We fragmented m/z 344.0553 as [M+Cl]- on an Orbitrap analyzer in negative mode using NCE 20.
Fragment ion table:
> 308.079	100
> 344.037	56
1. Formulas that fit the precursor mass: C13H13F2N5S (-0.2 ppm), C14H19Cl2F2N (-1.2 ppm), C9H12N9O2P (+2.4 ppm), C9H16ClF4N3O2 (-2.6 ppm), C9H17Cl2N7O (-4.1 ppm); 27 CHNOPSFCl formulas within 5 ppm
2. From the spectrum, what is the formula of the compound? C13H13F2N5S
3. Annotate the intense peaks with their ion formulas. 308.079 C13H12F2N5S-
4. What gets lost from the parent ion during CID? ClH (hydrogen chloride) to 308.079
5. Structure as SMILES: Cc1sc2ncnc(NCc3nccn3C(F)F)c2c1C
